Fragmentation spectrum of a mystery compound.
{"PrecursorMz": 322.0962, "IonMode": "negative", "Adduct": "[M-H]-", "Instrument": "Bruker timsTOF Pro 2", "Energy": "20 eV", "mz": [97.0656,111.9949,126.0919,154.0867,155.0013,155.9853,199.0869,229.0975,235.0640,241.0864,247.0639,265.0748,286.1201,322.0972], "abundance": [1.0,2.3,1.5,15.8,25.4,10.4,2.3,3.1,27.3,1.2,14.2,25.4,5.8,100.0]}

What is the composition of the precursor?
C15H17ClN3O3-
Based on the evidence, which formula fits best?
C15H18ClN3O3
How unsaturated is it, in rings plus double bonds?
8
Substructure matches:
amide, pyridine, pyrrolidine, aryl chloride
Putative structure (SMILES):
CNC(=O)C12CCOCC1CN(C(=O)c1cncc(Cl)c1)C2
